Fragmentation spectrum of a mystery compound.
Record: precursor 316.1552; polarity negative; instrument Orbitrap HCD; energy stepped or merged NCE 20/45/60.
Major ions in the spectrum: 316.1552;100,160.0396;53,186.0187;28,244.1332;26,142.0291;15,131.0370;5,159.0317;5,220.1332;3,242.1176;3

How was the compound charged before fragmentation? [M-H]-. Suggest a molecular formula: C18H23NO4. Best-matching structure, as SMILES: CCCCCCn1c(=O)c(C(=O)OCC)c(O)c2ccccc21.
